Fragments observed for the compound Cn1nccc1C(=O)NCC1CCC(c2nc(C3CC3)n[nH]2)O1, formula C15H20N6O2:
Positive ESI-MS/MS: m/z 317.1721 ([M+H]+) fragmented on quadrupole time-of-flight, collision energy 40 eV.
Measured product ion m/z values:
[80.0507, 2] "C5H6N+"|[92.0504, 3]|[95.0614, 2]|[107.0613, 4] "C6H7N2+"|[109.0407, 100] "C5H5N2O+"|[110.0724, 3] "C5H8N3+"|[122.0721, 3] "C6H8N3+"|[136.0879, 6] "C7H10N3+"|[138.0670, 8] "C6H8N3O+"|[146.0720, 2] "C8H8N3+"|[148.0876, 11] "C8H10N3+"|[150.1032, 5] "C8H12N3+"|[160.0877, 2] "C9H10N3+"|[162.1034, 12] "C9H12N3+"|[164.1190, 3] "C9H14N3+"|[174.1033, 58] "C10H12N3+"|[192.1141, 10] "C10H14N3O+"
